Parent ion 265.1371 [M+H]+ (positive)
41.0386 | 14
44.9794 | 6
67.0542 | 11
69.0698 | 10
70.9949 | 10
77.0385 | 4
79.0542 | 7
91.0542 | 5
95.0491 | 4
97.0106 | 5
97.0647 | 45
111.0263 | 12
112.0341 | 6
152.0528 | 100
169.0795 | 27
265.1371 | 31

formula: C14H20N2OS
fragments: 169.0795 C8H13N2S+; 152.0528 C8H10NS+; 97.0647 C6H9O+; 67.0542 C5H7+; 41.0386 C3H5+
rdbe: 6
smiles: CC1(C)CC1C(=O)NCc1nc2c(s1)CCCC2
instrument: Orbitrap ID-X, MSn scans merged into one pseudo-MS2
collision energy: merged NCE 20/30/40/60
